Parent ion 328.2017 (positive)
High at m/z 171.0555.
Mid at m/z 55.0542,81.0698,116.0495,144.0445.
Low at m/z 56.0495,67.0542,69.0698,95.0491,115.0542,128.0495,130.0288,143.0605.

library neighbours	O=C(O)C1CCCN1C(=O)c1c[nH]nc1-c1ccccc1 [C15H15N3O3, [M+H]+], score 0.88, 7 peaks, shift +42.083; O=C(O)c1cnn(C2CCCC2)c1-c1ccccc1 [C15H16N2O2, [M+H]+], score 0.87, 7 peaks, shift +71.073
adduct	[M+H]+
neutral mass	327.1947
formula	C19H25N3O2
groups	amide, benzene ring, pyrazole
smiles	CC(C)CC1CC(NC(=O)c2cn[nH]c2-c2ccccc2)CCO1
instrument	Orbitrap ID-X
collision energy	NCE 60
